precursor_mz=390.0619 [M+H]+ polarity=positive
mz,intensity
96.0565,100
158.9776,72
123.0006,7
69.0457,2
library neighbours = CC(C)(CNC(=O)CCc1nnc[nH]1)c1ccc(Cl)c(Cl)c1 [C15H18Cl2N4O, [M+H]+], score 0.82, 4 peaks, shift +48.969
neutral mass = 389.0559
formula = C16H13Cl2N7O
fragments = 158.9776 C7H5Cl2+; 123.0006 C7H4Cl+; 96.0565 C4H6N3+
rdbe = 13
smiles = Cn1ncnc1Cn1cnc2c(cnn2Cc2ccc(Cl)cc2Cl)c1=O
instrument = Bruker timsTOF Pro 2
collision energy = 60 eV
ccs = 193.9
